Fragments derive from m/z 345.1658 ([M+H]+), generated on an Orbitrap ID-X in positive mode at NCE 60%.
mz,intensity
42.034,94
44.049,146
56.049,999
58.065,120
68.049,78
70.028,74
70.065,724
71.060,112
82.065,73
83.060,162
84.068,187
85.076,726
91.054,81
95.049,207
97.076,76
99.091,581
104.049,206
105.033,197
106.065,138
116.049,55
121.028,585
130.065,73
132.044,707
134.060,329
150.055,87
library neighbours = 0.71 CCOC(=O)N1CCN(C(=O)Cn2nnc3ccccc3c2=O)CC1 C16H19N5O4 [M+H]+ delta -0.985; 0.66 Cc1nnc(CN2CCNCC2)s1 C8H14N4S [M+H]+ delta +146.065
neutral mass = 344.1597
formula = C16H20N6O3
smiles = CCNC(=O)N1CCN(C(=O)Cn2nnc3ccccc3c2=O)CC1
